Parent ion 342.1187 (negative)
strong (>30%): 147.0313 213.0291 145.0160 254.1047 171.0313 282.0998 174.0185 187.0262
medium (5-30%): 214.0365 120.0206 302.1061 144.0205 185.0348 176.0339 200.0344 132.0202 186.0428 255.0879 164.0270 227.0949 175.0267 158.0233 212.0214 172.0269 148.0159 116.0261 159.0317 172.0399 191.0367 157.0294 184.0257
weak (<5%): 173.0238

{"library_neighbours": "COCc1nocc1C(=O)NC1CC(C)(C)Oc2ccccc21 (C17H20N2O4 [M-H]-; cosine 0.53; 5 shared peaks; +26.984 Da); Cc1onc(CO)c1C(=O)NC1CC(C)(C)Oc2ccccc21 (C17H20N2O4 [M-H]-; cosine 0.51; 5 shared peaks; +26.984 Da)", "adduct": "[M-H]-", "neutral_mass": "343.1256", "candidate_formulas": "C14H16F3N5O2 (+1.1 ppm), C11H26ClN5OS2 (-2.2 ppm), C8H18F5N5O4 (-5.6 ppm), C14H25ClF2NO2P (-5.8 ppm); 60 CHNOPSFCl formulas within 10 ppm", "formula": "C14H16F3N5O2", "smiles": "FC(F)(F)CN(C(=O)Cn1[nH]cc2c(=O)ncnc1-2)C1CCCC1", "instrument": "Bruker timsTOF Pro 2", "collision_energy": "40 eV", "ccs": "170.8"}
